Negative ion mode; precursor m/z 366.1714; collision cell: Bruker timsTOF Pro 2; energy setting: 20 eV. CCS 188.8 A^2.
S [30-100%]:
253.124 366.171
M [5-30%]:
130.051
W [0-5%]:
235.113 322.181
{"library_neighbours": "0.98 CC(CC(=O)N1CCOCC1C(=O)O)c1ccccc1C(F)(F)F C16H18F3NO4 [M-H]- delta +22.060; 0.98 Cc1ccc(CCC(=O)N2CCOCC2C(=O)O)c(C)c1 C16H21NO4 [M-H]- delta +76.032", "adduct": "[M-H]-", "neutral_mass": "367.1784", "formula": "C22H25NO4", "smiles": "c1ccccc1CC(CC(=O)N1CCOCC1C(=O)O)Cc1ccccc1", "name": "4-(3-benzyl-4-phenylbutanoyl)morpholine-3-carboxylic acid"}
